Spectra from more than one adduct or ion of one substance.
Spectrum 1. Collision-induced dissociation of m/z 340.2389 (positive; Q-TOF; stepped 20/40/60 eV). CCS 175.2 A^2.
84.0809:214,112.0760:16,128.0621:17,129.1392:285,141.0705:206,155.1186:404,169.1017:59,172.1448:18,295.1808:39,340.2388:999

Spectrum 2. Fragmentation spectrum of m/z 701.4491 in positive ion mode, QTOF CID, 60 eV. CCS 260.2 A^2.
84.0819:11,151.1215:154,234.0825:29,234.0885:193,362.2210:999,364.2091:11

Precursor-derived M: 339.2316 from 340.2389 as [M+H]+, 339.2299 from 701.4491 as [2M+Na]+.
Formula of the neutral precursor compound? C21H29N3O. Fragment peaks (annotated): from the [M+H]+ precursor, 169.1017 C13H13+, 155.1186 C8H15N2O+, 141.0705 C11H9+, 129.1392 C7H17N2+, 84.0809 C5H10N+. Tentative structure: CC(Cc1ccc2ccccc2c1)NC(=O)N1CCC(CN(C)C)C1.
